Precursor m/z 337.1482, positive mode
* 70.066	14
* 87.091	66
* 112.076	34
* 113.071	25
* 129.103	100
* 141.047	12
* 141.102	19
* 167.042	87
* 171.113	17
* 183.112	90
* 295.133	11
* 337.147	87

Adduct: [M+H]+
Candidate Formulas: C10H24Cl2F2N6 (+0.5 ppm), C15H23ClF2N2O2 (-2.0 ppm), C16H21FN4OS (-3.2 ppm), C16H18F2N4O2 (+3.4 ppm), C11H18F6N4O (+7.3 ppm); 52 CHNOPSFCl formulas within 10 ppm
Formula: C16H18F2N4O2
Smiles: CC(=O)N1CCN(C(=O)CCNc2c(F)cc(C#N)cc2F)CC1
Name: 4-{[3-(4-acetylpiperazin-1-yl)-3-oxopropyl]amino}-3,5-difluorobenzonitrile
Instrument: Bruker timsTOF Pro 2
Collision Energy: stepped 20/40/60 eV
Ccs: 172.6
